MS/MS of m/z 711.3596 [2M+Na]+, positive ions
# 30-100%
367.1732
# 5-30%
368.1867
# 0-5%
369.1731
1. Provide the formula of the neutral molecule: C18H24N4O3
2. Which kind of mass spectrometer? Bruker timsTOF Pro 2
3. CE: 40 eV
4. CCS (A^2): 265.0
